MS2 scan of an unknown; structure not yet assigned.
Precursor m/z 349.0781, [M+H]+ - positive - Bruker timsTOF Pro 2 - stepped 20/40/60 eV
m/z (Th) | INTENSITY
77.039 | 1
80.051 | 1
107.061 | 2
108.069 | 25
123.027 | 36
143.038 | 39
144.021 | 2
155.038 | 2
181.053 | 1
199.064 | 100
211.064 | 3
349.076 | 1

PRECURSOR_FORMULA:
C17H18ClN2O2S+
Fragment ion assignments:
211.064 C10H12ClN2O+; 199.064 C9H12ClN2O+; 143.038 C6H8ClN2+; 123.027 C7H7S+
Propose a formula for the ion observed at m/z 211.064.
C10H12ClN2O+
Loss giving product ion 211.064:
C7H6OS
Best-fit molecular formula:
C17H17ClN2O2S
Which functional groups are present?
amide; thioether; benzene ring; aryl chloride
Write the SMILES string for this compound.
c1(NC(=O)CC)ccc(Cl)c(NC(=O)CSc2ccccc2)c1
Substance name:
N-{4-chloro-3-[2-(phenylsulfanyl)acetamido]phenyl}propanamide
